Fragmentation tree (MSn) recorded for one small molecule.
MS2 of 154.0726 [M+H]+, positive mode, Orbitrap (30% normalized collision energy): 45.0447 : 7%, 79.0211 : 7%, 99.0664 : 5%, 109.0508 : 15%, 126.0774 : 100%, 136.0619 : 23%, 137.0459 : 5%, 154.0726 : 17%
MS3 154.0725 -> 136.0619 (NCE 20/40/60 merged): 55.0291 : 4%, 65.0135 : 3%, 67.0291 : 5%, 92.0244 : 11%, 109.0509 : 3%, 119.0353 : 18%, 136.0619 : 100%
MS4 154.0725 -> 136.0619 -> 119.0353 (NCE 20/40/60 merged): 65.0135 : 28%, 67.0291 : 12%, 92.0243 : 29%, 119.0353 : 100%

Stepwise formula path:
C5H8N5O+ -(H2O)-> C5H6N5+ -(H3N)-> C5H3N4+
What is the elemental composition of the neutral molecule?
C5H7N5O
Common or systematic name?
FAPy-adenine
Give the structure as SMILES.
Nc1ncnc(N)c1NC=O
